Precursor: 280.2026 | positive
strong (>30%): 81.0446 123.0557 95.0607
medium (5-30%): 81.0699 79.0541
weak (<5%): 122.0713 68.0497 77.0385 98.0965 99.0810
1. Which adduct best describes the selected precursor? [M+H]+
2. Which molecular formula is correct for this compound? C15H25N3O2
3. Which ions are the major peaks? 123.0557 C6H7N2O+; 95.0607 C5H7N2+; 81.0446 C4H5N2+
4. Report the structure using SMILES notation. C1C(NC(=O)CCc2c[nH]cn2)C(C)(C)C1OC(C)C
5. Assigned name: N-[2,2-dimethyl-3-(propan-2-yloxy)cyclobutyl]-3-(1H-imidazol-4-yl)propanamide
6. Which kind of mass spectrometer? Bruker timsTOF Pro 2
7. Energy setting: 40 eV
8. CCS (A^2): 178.2
